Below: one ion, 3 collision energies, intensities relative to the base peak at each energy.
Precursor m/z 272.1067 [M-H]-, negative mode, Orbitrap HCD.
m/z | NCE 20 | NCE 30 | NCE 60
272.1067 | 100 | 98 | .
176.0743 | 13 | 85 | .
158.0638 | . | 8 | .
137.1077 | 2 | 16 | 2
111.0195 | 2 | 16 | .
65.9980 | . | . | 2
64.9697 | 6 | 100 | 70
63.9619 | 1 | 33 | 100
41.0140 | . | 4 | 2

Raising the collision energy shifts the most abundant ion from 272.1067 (C11H18N3O3S-) to 63.9619 (O2S-).
State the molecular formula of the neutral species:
C11H19N3O3S
Suggested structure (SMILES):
Cc1onc(N)c1S(=O)(=O)NC1CCCC1(C)C
